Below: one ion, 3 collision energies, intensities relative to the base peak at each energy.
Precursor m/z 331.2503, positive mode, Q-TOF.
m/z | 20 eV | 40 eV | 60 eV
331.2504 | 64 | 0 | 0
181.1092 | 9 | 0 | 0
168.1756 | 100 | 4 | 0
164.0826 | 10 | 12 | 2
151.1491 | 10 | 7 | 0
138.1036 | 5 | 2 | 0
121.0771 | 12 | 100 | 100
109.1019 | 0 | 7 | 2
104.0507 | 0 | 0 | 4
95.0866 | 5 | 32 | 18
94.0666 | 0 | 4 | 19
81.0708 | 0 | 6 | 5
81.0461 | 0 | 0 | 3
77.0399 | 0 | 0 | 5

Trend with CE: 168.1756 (C11H22N+) dominant early, 121.0771 (C7H9N2+) dominant late.
{"adduct": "[M+H]+", "fragments": "168.1756 C11H22N+; 164.0826 C8H10N3O+; 121.0771 C7H9N2+; 95.0866 C7H11+; 94.0666 C6H8N+", "formula": "C19H30N4O", "smiles": "O=C(NC1CCC2(CCCCC2)CC1)NC1CCc2cn[nH]c2C1", "name": "1-{spiro[5.5]undecan-3-yl}-3-(4,5,6,7-tetrahydro-1H-indazol-6-yl)urea"}
